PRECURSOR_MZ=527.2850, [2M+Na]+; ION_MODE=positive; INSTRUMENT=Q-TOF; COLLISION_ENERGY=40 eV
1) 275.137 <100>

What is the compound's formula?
C13H20N2O3
Precursor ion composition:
C26H40N4NaO6+
Can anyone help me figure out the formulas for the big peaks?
275.137 C13H20N2NaO3+
